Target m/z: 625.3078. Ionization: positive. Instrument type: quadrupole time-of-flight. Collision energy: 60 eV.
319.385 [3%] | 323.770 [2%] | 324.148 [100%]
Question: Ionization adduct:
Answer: [2M+Na]+
Question: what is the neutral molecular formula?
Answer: C17H20FN3O
Question: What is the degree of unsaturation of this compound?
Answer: 9
